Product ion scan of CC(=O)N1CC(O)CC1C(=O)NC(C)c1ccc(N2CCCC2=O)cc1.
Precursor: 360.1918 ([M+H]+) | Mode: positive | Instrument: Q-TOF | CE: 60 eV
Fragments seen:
30-100%: [120.0817 [C8H10N+] / 132.0815 [C9H10N+] / 188.1076 [C12H14NO+]]
5-30%: [86.0610 [C4H8NO+] / 103.0549 [C8H7+] / 118.0665 [C8H8N+] / 133.0887 [C9H11N+] / 144.0817 [C10H10N+] / 145.0889 [C10H11N+] / 158.0969 [C11H12N+] / 160.0764 [C10H10NO+] / 160.1126 [C11H14N+] / 170.0971 [C12H12N+]]
0-5%: [117.0577 [C8H7N+] / 117.0701 [C9H9+] / 119.0726 [C8H9N+]]
CCS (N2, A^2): 180.9
